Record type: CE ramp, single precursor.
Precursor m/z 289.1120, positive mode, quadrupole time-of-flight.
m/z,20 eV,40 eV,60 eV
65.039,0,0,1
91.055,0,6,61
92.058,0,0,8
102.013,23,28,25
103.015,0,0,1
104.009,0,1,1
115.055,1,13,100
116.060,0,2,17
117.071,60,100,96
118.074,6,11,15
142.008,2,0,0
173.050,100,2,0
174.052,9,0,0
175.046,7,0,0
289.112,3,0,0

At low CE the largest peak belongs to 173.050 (C5H9N4OS+); by high CE, 115.055 (C9H7+) is largest.
adduct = [M+H]+
fragments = 173.050 C5H9N4OS+, 117.071 C9H9+, 115.055 C9H7+, 102.013 C2H4N3S+, 91.055 C7H7+
formula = C14H16N4OS
smiles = CN(CC(=O)Nc1nncs1)C1CCc2ccccc21
